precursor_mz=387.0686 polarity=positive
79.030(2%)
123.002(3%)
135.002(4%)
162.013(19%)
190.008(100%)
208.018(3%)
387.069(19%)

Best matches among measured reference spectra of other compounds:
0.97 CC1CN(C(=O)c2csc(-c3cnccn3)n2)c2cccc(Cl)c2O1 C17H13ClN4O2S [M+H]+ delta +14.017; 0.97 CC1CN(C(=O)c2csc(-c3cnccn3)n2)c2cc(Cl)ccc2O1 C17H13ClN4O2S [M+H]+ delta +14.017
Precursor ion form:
[M+H]+
Molecule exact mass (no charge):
386.0604
Formula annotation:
C18H15ClN4O2S
Structure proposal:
CCC1CN(C(=O)c2csc(-c3cnccn3)n2)c2cccc(Cl)c2O1
Which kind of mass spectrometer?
Bruker timsTOF Pro 2
CE:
stepped 20/40/60 eV
Collision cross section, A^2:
188.8
